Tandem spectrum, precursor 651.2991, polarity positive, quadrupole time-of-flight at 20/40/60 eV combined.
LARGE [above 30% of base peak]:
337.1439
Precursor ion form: [2M+Na]+. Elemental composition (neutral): C17H19FN4O.
